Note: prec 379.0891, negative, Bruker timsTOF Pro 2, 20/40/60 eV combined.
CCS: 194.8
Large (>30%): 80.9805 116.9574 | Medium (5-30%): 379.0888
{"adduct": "[M-H]-", "candidate_formulas": "C18H21ClN2O3S (+0.6 ppm), C11H27Cl2N4O2PS (-1.5 ppm), C14H22FN2O5PS (-1.9 ppm), C17H26Cl2O3S (-4.2 ppm); 167 CHNOPSFCl formulas within 10 ppm", "formula": "C18H21ClN2O3S", "precursor_ion": "C18H20ClN2O3S-", "smiles": "s1c(Cl)ccc1C(=O)NCC(c1ccc(OC)cc1)N1CCOCC1"}
